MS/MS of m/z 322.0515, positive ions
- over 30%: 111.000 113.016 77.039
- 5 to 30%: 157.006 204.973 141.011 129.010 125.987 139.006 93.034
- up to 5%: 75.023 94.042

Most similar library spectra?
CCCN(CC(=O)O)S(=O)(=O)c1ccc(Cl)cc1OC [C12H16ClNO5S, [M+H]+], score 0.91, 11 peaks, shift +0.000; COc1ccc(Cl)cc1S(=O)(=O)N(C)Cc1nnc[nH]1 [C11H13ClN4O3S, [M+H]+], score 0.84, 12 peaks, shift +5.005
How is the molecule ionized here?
[M+H]+
Candidate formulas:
C12H16ClNO5S (+1.4 ppm), C11H16NO6PS (+2.0 ppm), C13H18Cl2NO2P (-3.1 ppm), C9H7F4N7S (+7.0 ppm), C14H4FN7O2 (+9.9 ppm); 84 CHNOPSFCl formulas within 10 ppm
State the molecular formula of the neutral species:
C12H16ClNO5S
What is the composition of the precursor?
C12H17ClNO5S+
What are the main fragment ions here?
204.973 C7H6ClO3S+, 141.011 C7H6ClO+, 129.010 C6H6ClO+, 113.016 C6H6Cl+, 111.000 C6H4Cl+, 93.034 C6H5O+, 77.039 C6H5+, 75.023 C6H3+
Substructure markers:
77.039 = phenyl
Functional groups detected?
carboxylic acid, methoxy, sulfonamide, benzene ring, aryl chloride
What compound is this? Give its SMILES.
CCCN(CC(=O)O)S(=O)(=O)c1cc(Cl)ccc1OC
Compound:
2-(N-propyl-5-chloro-2-methoxybenzenesulfonamido)acetic acid
Which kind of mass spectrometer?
Bruker timsTOF Pro 2
CE:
40 eV
CCS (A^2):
161.9
